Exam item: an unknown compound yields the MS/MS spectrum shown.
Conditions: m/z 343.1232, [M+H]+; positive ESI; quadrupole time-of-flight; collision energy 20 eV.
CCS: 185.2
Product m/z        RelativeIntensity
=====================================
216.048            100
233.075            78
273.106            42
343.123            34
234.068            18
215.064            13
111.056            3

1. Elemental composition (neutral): C17H18N4O2S
2. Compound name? 2-[(4-methylphenyl)methyl]-N-[2-(1,2,4-oxadiazol-3-yl)propan-2-yl]-1,3-thiazole-4-carboxamide
3. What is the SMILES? Cc1ccc(Cc2nc(C(=O)NC(C)(C)c3ncon3)cs2)cc1
